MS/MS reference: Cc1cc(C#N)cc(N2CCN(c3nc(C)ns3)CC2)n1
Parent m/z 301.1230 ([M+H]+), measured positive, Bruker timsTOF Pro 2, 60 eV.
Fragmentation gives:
69.045;5  74.006;16  90.034;75 [C6H4N+]
101.017;14 [C3H5N2S+]  116.050;4 [C8H6N+]  117.045;100 [C7H5N2+]
119.061;6 [C7H7N2+]  133.076;16 [C8H9N2+]  134.072;10 [C7H8N3+]
157.068;5 [C6H11N3S+]  158.072;16 [C9H8N3+]  160.087;30 [C9H10N3+]
170.072;12 [C10H8N3+]  171.079;6 [C10H9N3+]  176.028;10
184.088;4 [C11H10N3+]  186.102;9 [C11H12N3+]
